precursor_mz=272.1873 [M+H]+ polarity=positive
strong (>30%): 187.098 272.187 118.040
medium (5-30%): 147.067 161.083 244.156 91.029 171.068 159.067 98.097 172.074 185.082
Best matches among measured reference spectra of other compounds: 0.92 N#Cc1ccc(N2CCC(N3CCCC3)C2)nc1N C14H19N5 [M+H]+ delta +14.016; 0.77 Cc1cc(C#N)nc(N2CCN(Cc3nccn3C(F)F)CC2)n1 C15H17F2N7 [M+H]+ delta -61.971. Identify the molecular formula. C15H21N5. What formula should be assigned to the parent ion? C15H22N5+. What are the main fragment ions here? 244.156 C13H18N5+; 187.098 C10H11N4+; 171.068 C9H7N4+; 161.083 C8H9N4+; 159.067 C8H7N4+; 147.067 C7H7N4+; 118.040 C6H4N3+; 91.029 C5H3N2+. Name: 2-amino-6-[3-(piperidin-1-yl)pyrrolidin-1-yl]pyridine-3-carbonitrile. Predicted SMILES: N#Cc1ccc(N2CCC(N3CCCCC3)C2)nc1N. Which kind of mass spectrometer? Bruker timsTOF Pro 2. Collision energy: stepped 20/40/60 eV. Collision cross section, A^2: 163.4.
